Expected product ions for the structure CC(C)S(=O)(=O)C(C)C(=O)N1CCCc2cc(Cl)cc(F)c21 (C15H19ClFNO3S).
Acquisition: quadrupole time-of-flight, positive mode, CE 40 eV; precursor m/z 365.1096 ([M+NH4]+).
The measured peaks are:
>30% | 158.0168,186.0489
5-30% | 77.0067,120.9959,184.0318,206.0969,221.0608,224.0629,231.9994,241.0645,242.0714
CCS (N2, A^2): 266.8
